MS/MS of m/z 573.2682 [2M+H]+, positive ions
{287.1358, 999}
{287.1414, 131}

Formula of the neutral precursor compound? C14H17F3N2O
Instrument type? Bruker timsTOF Pro 2
Which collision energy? 20 eV
CCS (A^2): 237.4
